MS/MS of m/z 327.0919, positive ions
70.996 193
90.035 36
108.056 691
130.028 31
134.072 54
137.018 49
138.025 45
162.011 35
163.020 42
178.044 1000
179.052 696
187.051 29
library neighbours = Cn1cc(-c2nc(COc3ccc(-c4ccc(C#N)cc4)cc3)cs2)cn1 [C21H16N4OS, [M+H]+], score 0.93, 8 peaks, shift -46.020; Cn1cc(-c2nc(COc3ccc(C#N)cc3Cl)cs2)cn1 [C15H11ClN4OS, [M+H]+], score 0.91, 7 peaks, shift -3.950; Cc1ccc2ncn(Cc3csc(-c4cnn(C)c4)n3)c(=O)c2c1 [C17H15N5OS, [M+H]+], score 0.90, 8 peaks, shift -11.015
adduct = [M+H]+
candidate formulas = C16H14N4O2S (+2.7 ppm), C15H16ClF5 (-4.4 ppm), C11H15ClN8S (+5.3 ppm), C15H18O6S (+6.8 ppm), C16H11FN4O3 (+9.5 ppm); 82 CHNOPSFCl formulas within 10 ppm
formula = C16H14N4O2S
fragments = 178.044 C8H8N3S+; 162.011 C7H4N3S+; 90.035 C6H4N+
groups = methoxy, nitrile, benzene ring, pyrazole, thiazole
name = 3-methoxy-4-{[2-(1-methyl-1H-pyrazol-4-yl)-1,3-thiazol-4-yl]methoxy}benzonitrile
smiles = COc1cc(C#N)ccc1OCc1csc(-c2cnn(C)c2)n1
instrument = Bruker timsTOF Pro 2
collision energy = 40 eV
ccs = 178.5
